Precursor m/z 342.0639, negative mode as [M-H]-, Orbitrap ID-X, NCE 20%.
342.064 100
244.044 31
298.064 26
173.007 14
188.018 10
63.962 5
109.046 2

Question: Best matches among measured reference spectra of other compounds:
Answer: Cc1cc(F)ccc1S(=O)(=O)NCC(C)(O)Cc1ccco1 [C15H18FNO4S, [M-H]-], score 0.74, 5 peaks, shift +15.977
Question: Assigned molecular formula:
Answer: C15H18FNO3S2
Question: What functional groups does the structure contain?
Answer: alcohol, sulfonamide, benzene ring, thiophene, aryl fluoride
Question: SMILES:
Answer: CC(O)(CNS(=O)(=O)Cc1cccc(F)c1)Cc1ccsc1
